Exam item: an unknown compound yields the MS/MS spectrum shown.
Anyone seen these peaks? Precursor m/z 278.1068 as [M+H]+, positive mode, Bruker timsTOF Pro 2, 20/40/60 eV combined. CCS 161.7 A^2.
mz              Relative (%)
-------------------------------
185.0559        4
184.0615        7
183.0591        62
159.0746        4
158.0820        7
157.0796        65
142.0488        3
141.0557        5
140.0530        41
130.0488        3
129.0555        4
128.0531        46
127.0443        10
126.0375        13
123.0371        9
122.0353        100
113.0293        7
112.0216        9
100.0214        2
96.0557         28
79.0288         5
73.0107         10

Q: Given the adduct [M+H]+, what is the neutral mass? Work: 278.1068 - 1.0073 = 277.0995 Da.
Candidates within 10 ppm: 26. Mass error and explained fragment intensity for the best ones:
C12H15N5OS -0.7 ppm, 89%
C9H16FN5O2S -4.9 ppm, 90%
C10H20N3O2PS -6.7 ppm, 88%
Result: C12H15N5OS (-0.7 ppm, RDBE 8). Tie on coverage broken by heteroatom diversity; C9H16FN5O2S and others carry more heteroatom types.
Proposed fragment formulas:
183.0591 C8H11N2OS+, loss of C4H5N3
157.0796 C7H13N2S+, loss of C5H3N3O
140.0530 C7H10NS+, loss of C5H6N4O
128.0531 C6H10NS+, loss of C6H6N4O
126.0375 C6H8NS+, loss of C6H8N4O
122.0353 C5H4N3O+, loss of C7H12N2S
96.0557 C4H6N3+, loss of C8H10N2OS
Fragment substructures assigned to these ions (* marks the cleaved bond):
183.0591 *C(=O)NCC(C)c1ncc(C)s1
157.0796 *NCC(C)c1ncc(C)s1
140.0530 *CC(C)c1ncc(C)s1
128.0531 *C(C)c1ncc(C)s1
On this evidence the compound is 3-[2-(5-methyl-1,3-thiazol-2-yl)propyl]-1-(pyridazin-3-yl)urea (C12H15N5OS), SMILES N(CC(C)c1ncc(C)s1)C(=O)Nc1cccnn1.
